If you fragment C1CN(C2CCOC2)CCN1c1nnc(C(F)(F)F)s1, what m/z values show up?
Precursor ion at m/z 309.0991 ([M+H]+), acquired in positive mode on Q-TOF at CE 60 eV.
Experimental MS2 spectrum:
MAJOR, above 30% of base peak: [86.0061,196.0154 [C5H5F3N3S+],222.0309 [C7H7F3N3S+]]
MODERATE, 5-30%: [71.0494 [C4H7O+],71.9906,86.0606 [C4H8NO+],152.9740 [C3F3N2S+],169.0049]
CCS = 164.8
